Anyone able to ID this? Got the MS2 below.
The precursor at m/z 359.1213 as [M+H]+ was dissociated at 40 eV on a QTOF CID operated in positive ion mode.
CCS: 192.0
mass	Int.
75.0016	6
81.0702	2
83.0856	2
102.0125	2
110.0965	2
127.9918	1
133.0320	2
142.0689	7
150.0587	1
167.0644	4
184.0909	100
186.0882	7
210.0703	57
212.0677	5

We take [M+H]+, so the intact neutral weighs 359.1213 - 1.0073 = 358.1140 Da.
101 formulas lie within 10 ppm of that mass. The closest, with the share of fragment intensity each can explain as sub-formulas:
C14H22N4O3S2 +1.9 ppm, 100%
C13H24ClFN2O4S +3.0 ppm, 100%
C19H19FN2O2S -3.1 ppm, 100%
C10H21F2N6O2PS -3.4 ppm, 100%
Coverage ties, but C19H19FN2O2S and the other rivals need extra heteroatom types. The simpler C14H22N4O3S2 is right (+1.9 ppm; RDBE 6).
Assign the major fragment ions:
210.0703 C9H12N3OS+, loss of C5H11NO2S
184.0909 C8H14N3S+, loss of C6H9NO3S
167.0644 C8H11N2S+, loss of C6H12N2O3S
On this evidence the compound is 3-(5-cyclohexyl-1,3,4-thiadiazol-2-yl)-1-(1,1-dioxo-1lambda6-thian-4-yl)urea (C14H22N4O3S2), SMILES O=C(Nc1nnc(C2CCCCC2)s1)NC1CCS(=O)(=O)CC1.
